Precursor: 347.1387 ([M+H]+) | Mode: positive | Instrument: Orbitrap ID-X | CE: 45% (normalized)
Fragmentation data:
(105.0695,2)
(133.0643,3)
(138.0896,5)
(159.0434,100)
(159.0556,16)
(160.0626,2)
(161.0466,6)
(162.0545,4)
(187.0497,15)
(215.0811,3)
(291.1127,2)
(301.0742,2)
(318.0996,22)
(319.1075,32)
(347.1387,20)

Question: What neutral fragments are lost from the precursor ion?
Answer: C2H4 (ethylene) to 319.1075
Question: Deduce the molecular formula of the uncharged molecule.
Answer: C21H18N2O3
Question: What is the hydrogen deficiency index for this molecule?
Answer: 14
Question: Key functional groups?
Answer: amide, benzene ring, pyridine, furan
Question: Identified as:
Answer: N-(8-ethoxyquinolin-5-yl)-3-methyl-1-benzofuran-2-carboxamide
Question: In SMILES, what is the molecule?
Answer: CCOc1ccc(NC(=O)c2oc3ccccc3c2C)c2cccnc12
